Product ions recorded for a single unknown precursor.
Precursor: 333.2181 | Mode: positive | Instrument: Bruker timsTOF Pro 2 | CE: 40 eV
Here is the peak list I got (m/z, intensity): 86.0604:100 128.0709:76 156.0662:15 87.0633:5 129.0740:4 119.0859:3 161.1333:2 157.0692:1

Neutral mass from [M+H]+: 333.2181 - 1.0073 = 332.2108 Da.
The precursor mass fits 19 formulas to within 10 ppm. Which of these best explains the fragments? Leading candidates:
C12H28N8OS +0.4 ppm, 98%
C19H28N2O3 +2.5 ppm, 95%
C13H29N6O2P +5.6 ppm, 95%
C12H25FN8O2 +7.1 ppm, 96%
Coverage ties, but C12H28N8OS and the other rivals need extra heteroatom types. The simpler C19H28N2O3 is right (+2.5 ppm; RDBE 7).
Peak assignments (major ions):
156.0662 C7H10NO3+, loss of C12H19N
128.0709 C6H10NO2+, loss of C13H19NO
86.0604 C4H8NO+, loss of C15H21NO2
Annotated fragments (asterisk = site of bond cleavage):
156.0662 *C(=O)C1COCCN1C(C)=O
128.0709 *C1COCCN1C(C)=O
Our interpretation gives 4-acetyl-N-[2-(4-ethylphenyl)-2-methylpropyl]morpholine-3-carboxamide (C19H28N2O3): CCc1ccc(C(C)(C)CNC(=O)C2COCCN2C(C)=O)cc1
